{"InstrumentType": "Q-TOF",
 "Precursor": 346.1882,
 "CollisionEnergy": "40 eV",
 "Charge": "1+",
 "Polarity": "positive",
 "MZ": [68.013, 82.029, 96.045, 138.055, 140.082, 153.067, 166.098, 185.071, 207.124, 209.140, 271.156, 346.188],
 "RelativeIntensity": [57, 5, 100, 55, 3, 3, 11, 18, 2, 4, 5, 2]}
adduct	[M+H]+
candidate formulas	C17H23N5O3 (+2.4 ppm), C13H27F3N3O2P (+4.7 ppm), C12H23F4N5O2 (+6.2 ppm), C16H27NO7 (+6.3 ppm), C10H28FN7OS2 (+8.2 ppm); 36 CHNOPSFCl formulas within 10 ppm
formula	C17H23N5O3
fragments	138.055 C7H8NO2+; 96.045 C5H6NO+; 68.013 C3H2NO+
name	2-[4-(3-ethyl-5-methyl-1,2-oxazole-4-carbonyl)piperazin-1-yl]-4-methoxy-6-methylpyrimidine
smiles	CCc1noc(C)c1C(=O)N1CCN(c2nc(C)cc(OC)n2)CC1
